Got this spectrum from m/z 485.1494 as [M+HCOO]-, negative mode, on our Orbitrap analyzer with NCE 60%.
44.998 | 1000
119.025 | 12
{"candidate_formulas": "C16H31F3O6S2 (-0.5 ppm), C22H24N4O4S (-1.4 ppm), C15H30ClN6O3PS (-3.2 ppm); 120 CHNOPSFCl formulas within 5 ppm", "formula": "C22H24N4O4S", "groups": "lactam; sulfonamide; benzene ring; pyridine; piperidine", "smiles": "O=C1CCCCN1C1CCN(S(=O)(=O)c2cnc3onc(-c4ccccc4)c3c2)CC1"}
